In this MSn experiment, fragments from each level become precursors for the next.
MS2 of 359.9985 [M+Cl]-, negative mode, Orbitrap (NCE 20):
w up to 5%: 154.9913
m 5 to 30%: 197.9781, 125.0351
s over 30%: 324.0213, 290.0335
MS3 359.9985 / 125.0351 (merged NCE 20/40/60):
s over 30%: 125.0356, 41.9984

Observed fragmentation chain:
C13H12Cl2N3O3S-, minus C8H7Cl2NOS gives C5H5N2O2-
{"formula": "C13H12ClN3O3S", "smiles": "O=C(CSCc1cc(=O)[nH]c(=O)[nH]1)Nc1ccc(Cl)cc1", "name": "N-(4-chlorophenyl)-2-{[(2,6-dioxo-1,2,3,6-tetrahydro-4-pyrimidinyl)methyl]sulfanyl}acetamide"}
